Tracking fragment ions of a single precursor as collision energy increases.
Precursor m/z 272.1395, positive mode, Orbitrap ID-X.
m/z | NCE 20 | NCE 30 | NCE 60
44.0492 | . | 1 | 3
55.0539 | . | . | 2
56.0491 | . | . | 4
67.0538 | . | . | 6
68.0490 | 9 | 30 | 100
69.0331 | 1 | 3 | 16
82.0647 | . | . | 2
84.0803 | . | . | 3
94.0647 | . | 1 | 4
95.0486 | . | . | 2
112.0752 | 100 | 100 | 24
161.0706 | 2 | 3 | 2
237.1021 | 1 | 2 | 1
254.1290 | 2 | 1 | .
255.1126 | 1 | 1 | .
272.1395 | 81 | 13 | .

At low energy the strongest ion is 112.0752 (C6H10NO+), but at high energy 68.0490 (C4H6N+) outgrows it.
Adduct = [M+H]+
Formula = C15H17N3O2
Smiles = O=C(CC1CCNC1)Nc1cccc(-c2cnco2)c1
